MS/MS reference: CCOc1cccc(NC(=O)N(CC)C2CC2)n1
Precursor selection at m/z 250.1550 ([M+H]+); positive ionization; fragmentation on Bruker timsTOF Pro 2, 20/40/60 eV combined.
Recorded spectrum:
Large (> 30 %): 137.0354 165.0668 | Medium (5–30 %): 86.0977 91.0303 94.0300 119.0250 250.1560 | Small (≤ 5 %): 112.0766
